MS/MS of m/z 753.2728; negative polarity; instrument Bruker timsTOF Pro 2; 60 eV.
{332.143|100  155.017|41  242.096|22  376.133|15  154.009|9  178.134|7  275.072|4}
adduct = [2M-H]-
neutral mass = 377.1409
formula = C18H23N3O4S
fragments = 242.096 C10H16N3O2S-, 178.134 C10H16N3-, 155.017 C7H7O2S-
rdbe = 9
name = 5-{[5-cyclopropyl-1-(2-methylpropyl)-1H-pyrazol-4-yl]sulfamoyl}-2-methylbenzoic acid
smiles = Cc1ccc(S(=O)(=O)Nc2cnn(CC(C)C)c2C2CC2)cc1C(=O)O
